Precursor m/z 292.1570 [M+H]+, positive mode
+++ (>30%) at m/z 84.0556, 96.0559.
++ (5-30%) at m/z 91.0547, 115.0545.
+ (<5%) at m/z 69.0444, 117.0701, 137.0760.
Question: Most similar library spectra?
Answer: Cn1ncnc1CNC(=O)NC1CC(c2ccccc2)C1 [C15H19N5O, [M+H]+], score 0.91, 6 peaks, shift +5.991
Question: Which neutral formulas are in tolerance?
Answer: C14H18FN5O (+0.6 ppm), C12H23FN3O2P (-5.0 ppm), C9H18F5N5 (+5.1 ppm), C14H21N5S (-7.0 ppm), C14H23F2NOS (+9.9 ppm); 17 CHNOPSFCl formulas within 10 ppm
Question: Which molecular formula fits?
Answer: C14H18FN5O
Question: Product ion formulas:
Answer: 117.0701 C9H9+; 115.0545 C9H7+; 96.0559 C4H6N3+; 91.0547 C7H7+; 84.0556 C3H6N3+
Question: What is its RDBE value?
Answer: 8
Question: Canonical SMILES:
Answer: c1(CNC(=O)NCCc2ccc(F)cc2C)ncnn1C
Question: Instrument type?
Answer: Bruker timsTOF Pro 2
Question: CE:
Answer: 60 eV
Question: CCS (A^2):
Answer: 158.9
